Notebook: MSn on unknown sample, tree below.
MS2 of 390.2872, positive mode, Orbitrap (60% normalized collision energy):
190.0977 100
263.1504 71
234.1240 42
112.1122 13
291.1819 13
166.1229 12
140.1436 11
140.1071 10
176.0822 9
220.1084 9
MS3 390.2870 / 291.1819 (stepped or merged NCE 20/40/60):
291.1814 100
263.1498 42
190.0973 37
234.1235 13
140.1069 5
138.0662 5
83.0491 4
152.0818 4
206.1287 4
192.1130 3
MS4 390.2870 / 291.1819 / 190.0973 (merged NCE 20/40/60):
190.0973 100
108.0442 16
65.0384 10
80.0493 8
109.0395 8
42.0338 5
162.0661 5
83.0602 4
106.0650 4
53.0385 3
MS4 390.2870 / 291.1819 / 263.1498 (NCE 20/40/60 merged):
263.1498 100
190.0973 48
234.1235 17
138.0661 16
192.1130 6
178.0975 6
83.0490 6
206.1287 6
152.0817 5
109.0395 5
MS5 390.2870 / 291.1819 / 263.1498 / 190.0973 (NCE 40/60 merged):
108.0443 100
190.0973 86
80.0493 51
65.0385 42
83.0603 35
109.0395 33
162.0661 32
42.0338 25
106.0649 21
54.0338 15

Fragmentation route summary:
C21H36N5O2+, minus C6H13N gives C15H23N4O2+, minus C5H11NO gives C10H12N3O+
C21H36N5O2+, minus C6H13N gives C15H23N4O2+, minus C2H4 gives C13H19N4O2+, minus C3H7NO gives C10H12N3O+
{"adduct": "[M+H]+", "formula": "C21H35N5O2", "smiles": "COc1nccc(N2CCC(CC(=O)NCCCN3CCC(C)CC3)CC2)n1", "name": "2-[1-(2-METHOXYPYRIMIDIN-4-YL)PIPERIDIN-4-YL]-N-[3-(4-METHYLPIPERIDIN-1-YL)PROPYL]ACETAMIDE"}
